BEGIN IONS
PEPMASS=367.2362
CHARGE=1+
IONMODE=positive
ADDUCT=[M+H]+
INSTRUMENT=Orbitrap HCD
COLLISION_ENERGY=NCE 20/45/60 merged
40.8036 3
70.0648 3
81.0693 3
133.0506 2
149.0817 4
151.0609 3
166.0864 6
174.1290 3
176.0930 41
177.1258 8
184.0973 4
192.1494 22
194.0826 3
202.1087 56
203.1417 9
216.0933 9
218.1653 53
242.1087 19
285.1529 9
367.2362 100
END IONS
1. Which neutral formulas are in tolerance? C16H35FN4S2 (+0.6 ppm), C19H26N8 (+2.4 ppm), C20H34ClF3 (-3.2 ppm), C23H30N2O2 (-4.9 ppm); 16 CHNOPSFCl formulas within 5 ppm
2. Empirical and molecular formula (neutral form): C19H26N8
3. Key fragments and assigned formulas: 218.1653 C13H20N3+, 203.1417 C12H17N3+, 202.1087 C10H12N5+, 192.1494 C11H18N3+, 177.1258 C10H15N3+, 176.0930 C8H10N5+, 70.0648 C4H8N+
4. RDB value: 11
5. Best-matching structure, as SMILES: Cc1nc(N2CCN(c3ncnc4ncn(C)c34)CC2)cc(C(C)(C)C)n1
